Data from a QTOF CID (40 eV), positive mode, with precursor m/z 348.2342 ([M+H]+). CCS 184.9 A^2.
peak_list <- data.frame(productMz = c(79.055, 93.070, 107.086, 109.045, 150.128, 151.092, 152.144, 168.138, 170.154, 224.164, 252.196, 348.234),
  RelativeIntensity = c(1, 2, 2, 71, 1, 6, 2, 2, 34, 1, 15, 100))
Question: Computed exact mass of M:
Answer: 347.2261
Question: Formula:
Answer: C21H30FNO2
Question: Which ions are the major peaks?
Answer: 252.196 C15H26NO2+, 170.154 C10H20NO+, 151.092 C10H12F+, 109.045 C7H6F+
Question: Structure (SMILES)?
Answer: CC(CCc1ccccc1F)C(=O)N1CCC2(CCC(O)CC2)CC1
